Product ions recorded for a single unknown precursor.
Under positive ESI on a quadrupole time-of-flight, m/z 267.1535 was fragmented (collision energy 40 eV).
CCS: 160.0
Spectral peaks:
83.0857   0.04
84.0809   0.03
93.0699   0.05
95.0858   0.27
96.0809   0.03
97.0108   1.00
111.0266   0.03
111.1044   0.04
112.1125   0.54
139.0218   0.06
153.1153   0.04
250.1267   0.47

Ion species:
[M+H]+
Identify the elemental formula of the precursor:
C14H23N2OS+
Base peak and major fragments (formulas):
250.1267 C14H20NOS+, 153.1153 C9H15NO+, 139.0218 C7H7OS+, 112.1125 C7H14N+, 97.0108 C5H5S+, 95.0858 C7H11+, 93.0699 C7H9+, 83.0857 C6H11+
Formula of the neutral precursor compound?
C14H22N2OS
What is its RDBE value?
5
Groups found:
amide; primary amine; piperidine; thiophene
Propose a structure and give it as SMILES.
CC1CCCN(C(=O)CCc2cccs2)C1CN
What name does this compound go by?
1-[2-(aminomethyl)-3-methylpiperidin-1-yl]-3-(thiophen-2-yl)propan-1-one
